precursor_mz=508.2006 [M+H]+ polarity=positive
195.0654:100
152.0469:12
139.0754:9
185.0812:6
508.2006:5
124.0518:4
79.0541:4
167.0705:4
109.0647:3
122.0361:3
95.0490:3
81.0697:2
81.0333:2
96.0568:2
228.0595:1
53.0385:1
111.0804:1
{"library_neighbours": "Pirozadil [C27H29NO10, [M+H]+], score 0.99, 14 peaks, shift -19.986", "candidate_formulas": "C26H29N5O4S (-1.4 ppm), C12H30ClF4N9O6 (-2.1 ppm), C19H40ClFN3O3PS2 (+2.4 ppm), C16H30ClF4N9OS (+2.9 ppm), C23H36ClFNO6P (-3.9 ppm); 152 CHNOPSFCl formulas within 5 ppm", "formula": "C26H29N5O4S", "smiles": "COc1cc(C(=O)Nc2ccccc2-c2cn3c(CN4CCNCC4)csc3n2)cc(OC)c1OC", "instrument": "Orbitrap ID-X", "collision_energy": "merged NCE 20/30/60"}
